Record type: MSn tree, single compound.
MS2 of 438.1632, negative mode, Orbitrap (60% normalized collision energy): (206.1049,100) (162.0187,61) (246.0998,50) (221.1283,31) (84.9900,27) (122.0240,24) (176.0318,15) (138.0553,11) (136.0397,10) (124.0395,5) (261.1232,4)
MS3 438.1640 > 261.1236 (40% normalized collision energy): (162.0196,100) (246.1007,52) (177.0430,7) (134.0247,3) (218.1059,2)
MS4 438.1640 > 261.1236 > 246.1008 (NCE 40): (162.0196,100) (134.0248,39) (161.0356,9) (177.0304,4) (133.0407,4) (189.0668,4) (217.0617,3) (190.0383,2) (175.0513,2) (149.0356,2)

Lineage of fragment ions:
C21H23F3N3O4- -(C7H6F3NO)-> C14H17N2O3- -(CH3)-> C13H14N2O3-
Q: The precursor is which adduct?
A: [M-H]-
Q: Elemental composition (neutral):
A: C21H24F3N3O4
Q: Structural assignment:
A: COc1cn(CC(=O)Nc2ccc(OC(F)(F)F)cc2)c(CN2CCCCC2)cc1=O
